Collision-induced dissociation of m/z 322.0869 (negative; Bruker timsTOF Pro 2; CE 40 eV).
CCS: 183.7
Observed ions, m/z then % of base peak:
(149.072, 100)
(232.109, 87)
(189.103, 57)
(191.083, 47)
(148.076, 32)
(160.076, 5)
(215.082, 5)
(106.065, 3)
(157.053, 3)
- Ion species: [M-H]-
- Formula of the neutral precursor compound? C14H17N3O4S
- Propose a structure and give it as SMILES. O=C(N)NCc1ccc(C(=O)NC2(C(=O)O)CCSC2)cc1
